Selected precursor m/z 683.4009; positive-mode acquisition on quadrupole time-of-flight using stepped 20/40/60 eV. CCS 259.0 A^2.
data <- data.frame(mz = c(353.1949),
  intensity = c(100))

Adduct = [2M+Na]+
Formula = C18H26N4O2
